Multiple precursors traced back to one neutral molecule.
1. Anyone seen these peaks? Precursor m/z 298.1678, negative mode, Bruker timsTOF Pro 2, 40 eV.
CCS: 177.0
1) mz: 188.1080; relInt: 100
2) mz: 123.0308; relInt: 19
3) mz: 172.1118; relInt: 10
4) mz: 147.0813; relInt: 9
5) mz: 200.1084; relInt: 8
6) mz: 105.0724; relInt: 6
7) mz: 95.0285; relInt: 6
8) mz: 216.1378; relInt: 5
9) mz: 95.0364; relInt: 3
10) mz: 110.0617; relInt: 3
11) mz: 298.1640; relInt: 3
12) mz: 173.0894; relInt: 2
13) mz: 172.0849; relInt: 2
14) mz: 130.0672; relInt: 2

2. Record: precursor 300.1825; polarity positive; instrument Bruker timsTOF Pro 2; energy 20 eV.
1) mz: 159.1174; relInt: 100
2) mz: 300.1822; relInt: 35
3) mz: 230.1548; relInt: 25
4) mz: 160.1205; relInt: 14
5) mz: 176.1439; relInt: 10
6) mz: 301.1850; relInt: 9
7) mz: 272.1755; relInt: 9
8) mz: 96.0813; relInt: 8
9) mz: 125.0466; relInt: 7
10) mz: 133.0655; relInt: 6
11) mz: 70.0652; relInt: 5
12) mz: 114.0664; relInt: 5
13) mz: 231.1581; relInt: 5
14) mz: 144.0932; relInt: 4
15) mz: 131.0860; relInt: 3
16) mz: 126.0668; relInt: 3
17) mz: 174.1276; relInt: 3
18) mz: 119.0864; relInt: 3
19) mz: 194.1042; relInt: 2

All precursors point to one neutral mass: 299.1751 from 298.1678 as [M-H]-; 299.1752 from 300.1825 as [M+H]+.
formula	C16H21N5O
fragments	from the [M+H]+ precursor, 230.1548 C15H20NO+, 176.1439 C12H18N+, 159.1174 C12H15+, 125.0466 C4H5N4O+, 96.0813 C6H10N+
smiles	Cc1ccc(C2CCCN2C(=O)CCc2nn[nH]n2)cc1C
